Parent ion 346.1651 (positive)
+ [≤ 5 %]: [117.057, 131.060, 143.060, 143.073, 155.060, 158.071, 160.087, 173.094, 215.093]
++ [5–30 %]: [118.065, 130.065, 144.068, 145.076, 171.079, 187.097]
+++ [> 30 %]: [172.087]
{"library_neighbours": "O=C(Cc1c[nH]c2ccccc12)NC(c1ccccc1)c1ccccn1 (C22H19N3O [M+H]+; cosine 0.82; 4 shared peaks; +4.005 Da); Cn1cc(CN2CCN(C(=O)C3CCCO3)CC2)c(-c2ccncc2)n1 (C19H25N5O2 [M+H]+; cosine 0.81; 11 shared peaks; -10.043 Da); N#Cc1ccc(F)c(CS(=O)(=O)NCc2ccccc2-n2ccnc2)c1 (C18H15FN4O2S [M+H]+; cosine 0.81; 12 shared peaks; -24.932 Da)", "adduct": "[M+H]+", "candidate_formulas": "C16H24FNO6 (-2.7 ppm), C20H19N5O (-3.3 ppm), C20H24FNOS (+4.5 ppm); 24 CHNOPSFCl formulas within 5 ppm", "formula": "C20H19N5O", "fragments": "187.097 C10H11N4+, 173.094 C10H11N3+, 172.087 C10H10N3+, 171.079 C10H9N3+, 145.076 C9H9N2+, 144.068 C9H8N2+, 130.065 C9H8N+, 118.065 C8H8N+", "smiles": "Cn1nccc1-c1ccc(CNC(=O)Cn2ccc3ccccc32)cn1", "instrument": "Orbitrap ID-X", "collision_energy": "NCE 60"}
